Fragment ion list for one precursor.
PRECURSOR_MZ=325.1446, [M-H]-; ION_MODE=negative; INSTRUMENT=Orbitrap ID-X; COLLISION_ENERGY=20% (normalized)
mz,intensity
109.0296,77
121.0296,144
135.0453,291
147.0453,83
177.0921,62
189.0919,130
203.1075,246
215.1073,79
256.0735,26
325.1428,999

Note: [M-H]- assumed; M = 325.1446 + 1.0073 = 326.1519 Da.
5 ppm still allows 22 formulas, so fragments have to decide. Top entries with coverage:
C20H22O4 +0.2 ppm, 100%
C13H22N6O2S -1.9 ppm, 100%
C15H23ClN4O2 +2.8 ppm, 100%
Tied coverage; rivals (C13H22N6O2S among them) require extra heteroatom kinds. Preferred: C20H22O4, +0.2 ppm, RDBE 10.
Peak-by-peak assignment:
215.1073 C14H15O2-, loss of C6H6O2
203.1075 C13H15O2-, loss of C7H6O2
189.0919 C12H13O2-, loss of C8H8O2
177.0921 C11H13O2-, loss of C9H8O2
147.0453 C9H7O2-, loss of C11H14O2
135.0453 C8H7O2-, loss of C12H14O2
121.0296 C7H5O2-, loss of C13H16O2
109.0296 C6H5O2-, loss of C14H16O2
Solution: Preglabridin (C20H22O4), SMILES CC(C)=CCc1c(O)ccc2c1OCC(c1ccc(O)cc1O)C2.
State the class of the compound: Isoflavonoids / Isoflavans
